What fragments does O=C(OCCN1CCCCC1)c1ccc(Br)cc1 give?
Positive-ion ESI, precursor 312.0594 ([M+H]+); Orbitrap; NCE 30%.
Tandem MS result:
112.112 (999, C7H14N+), 182.944 (97, C7H4BrO+), 226.970 (759, C9H8BrO2+), 312.059 (245, C14H19BrNO2+)
